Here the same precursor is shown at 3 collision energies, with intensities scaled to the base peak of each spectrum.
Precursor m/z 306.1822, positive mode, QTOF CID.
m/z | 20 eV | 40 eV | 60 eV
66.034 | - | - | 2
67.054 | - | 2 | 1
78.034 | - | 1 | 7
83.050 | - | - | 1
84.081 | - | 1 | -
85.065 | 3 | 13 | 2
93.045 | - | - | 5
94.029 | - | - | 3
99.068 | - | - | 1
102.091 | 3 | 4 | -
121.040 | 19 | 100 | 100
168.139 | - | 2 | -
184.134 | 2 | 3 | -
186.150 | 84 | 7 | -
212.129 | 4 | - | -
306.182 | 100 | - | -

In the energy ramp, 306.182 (C16H24N3O3+) starts as the base peak and 121.040 (C6H5N2O+) ends as it.
adduct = [M+H]+
fragments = 186.150 C10H20NO2+; 121.040 C6H5N2O+; 85.065 C5H9O+
formula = C16H23N3O3
smiles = O=C(Nc1cccnc1)N(CC1CCCO1)CC1CCCO1
name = 3,3-bis[(oxolan-2-yl)methyl]-1-(pyridin-3-yl)urea
